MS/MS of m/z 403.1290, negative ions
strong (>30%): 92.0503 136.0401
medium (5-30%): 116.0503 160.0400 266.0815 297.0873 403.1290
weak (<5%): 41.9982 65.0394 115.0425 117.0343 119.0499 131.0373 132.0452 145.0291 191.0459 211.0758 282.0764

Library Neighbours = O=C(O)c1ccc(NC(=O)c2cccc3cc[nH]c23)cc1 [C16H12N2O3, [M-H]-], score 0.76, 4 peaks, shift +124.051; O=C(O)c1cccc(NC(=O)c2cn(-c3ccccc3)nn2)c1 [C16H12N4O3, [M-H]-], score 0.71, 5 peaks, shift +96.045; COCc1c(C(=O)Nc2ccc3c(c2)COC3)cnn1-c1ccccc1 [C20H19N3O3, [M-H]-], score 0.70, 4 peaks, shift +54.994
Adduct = [M-H]-
Neutral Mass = 404.1372
Candidate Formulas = C23H20N2O5 (-2.3 ppm), C22H23F2O3P (+2.4 ppm), C19H21F5N2S (+4.2 ppm); 85 CHNOPSFCl formulas within 5 ppm
Formula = C23H20N2O5
Class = Carboxylic acids and derivatives / Amino acids, peptides, and analogues
Smiles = O=C(O)c1ccc(NC(=O)C(Cc2ccc(O)cc2)NC(=O)c2ccccc2)cc1
Name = bentiromide
Instrument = Orbitrap ID-X, MSn scans merged into one pseudo-MS2
Collision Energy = stepped or merged NCE 20/30/40/60
